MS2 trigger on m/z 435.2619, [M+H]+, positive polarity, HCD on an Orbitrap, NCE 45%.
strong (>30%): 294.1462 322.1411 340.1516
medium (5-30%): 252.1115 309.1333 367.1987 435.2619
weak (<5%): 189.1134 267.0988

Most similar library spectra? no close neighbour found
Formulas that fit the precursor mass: C23H30N8O (+0.8 ppm), C24H38ClF3O (-3.9 ppm), C25H36F2N2S (-4.8 ppm); 38 CHNOPSFCl formulas within 5 ppm
Molecular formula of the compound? C23H30N8O
Formula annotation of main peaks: 367.1987 C18H23N8O+, 322.1411 C16H16N7O+, 294.1462 C15H16N7+
Which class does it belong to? Diazinanes / Piperazines
Structure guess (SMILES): CN(C)C(=O)c1cc2cnc(Nc3ccc(N4CCNCC4)cn3)nc2n1C1CCCC1
Identify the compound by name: Ribociclib
